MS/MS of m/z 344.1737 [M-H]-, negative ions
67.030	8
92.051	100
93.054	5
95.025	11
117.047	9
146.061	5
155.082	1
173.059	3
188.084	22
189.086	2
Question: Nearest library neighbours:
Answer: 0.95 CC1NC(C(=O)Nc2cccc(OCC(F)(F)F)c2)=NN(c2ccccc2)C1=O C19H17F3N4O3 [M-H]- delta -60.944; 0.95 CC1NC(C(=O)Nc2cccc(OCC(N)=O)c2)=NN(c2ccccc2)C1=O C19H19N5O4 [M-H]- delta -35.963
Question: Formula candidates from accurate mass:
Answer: C17H23N5O3 (+2.6 ppm), C13H28FNO8 (+3.1 ppm), C17H31NO2S2 (+3.9 ppm), C9H28ClN9OS (-4.7 ppm); 37 CHNOPSFCl formulas within 10 ppm
Question: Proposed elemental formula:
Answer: C17H23N5O3
Question: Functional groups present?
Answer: amide, lactam, benzene ring
Question: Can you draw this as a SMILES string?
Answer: CC1NC(C(=O)NCC(=O)NC(C)(C)C)=NN(c2ccccc2)C1=O
Question: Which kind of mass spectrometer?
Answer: Bruker timsTOF Pro 2
Question: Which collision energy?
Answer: 40 eV
Question: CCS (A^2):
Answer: 189.1
